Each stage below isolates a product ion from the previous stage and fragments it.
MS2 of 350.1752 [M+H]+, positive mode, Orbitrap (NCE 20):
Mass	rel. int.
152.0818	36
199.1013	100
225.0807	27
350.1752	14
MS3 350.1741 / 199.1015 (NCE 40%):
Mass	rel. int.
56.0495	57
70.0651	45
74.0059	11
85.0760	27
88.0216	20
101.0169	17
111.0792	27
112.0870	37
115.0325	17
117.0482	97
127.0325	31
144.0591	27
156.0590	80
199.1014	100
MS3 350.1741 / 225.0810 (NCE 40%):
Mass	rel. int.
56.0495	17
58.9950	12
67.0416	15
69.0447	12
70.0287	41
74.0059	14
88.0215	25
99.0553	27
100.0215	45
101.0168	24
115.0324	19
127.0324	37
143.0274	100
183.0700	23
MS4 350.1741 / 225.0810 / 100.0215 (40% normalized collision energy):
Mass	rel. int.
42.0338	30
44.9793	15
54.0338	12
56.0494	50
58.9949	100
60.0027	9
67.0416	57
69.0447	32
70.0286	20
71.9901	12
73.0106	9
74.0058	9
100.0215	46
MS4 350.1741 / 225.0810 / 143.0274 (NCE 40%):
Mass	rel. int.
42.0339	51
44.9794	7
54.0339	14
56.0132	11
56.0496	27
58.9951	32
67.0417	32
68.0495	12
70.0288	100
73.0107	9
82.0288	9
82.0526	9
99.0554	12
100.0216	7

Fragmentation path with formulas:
C15H24N7OS+, minus C7H9N3O gives C8H15N4S+
C15H24N7OS+, minus C6H11N3 gives C9H13N4OS+
Formula	C15H23N7OS
Smiles	CCc1nsc(N2CCN(C(=O)Nc3cn(C)nc3CC)CC2)n1
